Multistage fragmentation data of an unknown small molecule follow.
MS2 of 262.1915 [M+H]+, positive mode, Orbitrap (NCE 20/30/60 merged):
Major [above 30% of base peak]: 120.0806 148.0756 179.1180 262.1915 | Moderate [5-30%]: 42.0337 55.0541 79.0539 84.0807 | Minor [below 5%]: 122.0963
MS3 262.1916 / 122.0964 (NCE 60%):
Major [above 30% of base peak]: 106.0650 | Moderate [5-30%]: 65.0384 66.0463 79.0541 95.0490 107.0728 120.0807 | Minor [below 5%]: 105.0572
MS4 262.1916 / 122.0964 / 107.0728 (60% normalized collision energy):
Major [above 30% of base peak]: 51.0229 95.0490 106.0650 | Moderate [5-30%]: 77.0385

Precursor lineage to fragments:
C15H24N3O+, minus C7H12N2O gives C8H12N+, minus CH3 gives C7H9N+
FORMULA	C15H23N3O
SMILES	CN(C)c1cccc(C(=O)N(C)C2CCNCC2)c1
